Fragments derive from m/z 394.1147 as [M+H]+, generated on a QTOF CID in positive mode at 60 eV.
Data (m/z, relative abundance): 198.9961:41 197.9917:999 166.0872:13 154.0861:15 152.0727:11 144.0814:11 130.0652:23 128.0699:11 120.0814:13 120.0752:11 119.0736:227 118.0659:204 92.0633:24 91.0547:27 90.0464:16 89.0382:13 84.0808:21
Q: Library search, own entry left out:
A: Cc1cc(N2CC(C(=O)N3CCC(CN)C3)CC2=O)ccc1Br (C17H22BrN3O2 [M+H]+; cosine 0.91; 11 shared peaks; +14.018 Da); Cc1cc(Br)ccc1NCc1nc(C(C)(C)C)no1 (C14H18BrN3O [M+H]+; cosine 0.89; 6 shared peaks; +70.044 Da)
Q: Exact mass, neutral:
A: 393.1052
Q: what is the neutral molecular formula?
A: C18H24BrN3O2
Q: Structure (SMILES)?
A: CNCC1CCN(C(=O)C2CC(=O)N(c3ccc(Br)c(C)c3)C2)C1
